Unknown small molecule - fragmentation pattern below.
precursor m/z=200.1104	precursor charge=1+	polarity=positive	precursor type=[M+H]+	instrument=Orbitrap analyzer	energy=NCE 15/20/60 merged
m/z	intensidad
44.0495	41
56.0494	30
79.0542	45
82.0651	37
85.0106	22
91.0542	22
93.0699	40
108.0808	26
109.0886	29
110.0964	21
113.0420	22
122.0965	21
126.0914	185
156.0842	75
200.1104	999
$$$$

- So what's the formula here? C10H17NOS
- What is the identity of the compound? Cevimeline
- SMILES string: CC1OC2(CS1)CN1CCC2CC1
